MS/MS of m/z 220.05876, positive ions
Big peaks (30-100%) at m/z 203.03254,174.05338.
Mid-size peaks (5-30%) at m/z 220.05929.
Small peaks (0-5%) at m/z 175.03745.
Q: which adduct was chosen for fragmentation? [M+H]+
Which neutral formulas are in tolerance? C6H9F4NO3 (-1.7 ppm), C9H8F3NO2 (+3.5 ppm), C6H10ClN5O2 (-3.7 ppm), C7H5N7O2 (+4.6 ppm); 5 CHNOPSFCl formulas within 5 ppm
What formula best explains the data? C9H8F3NO2
Canonical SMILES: NC(C(=O)O)c1ccc(C(F)(F)F)cc1
MS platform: Orbitrap ID-X
Which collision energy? NCE 15
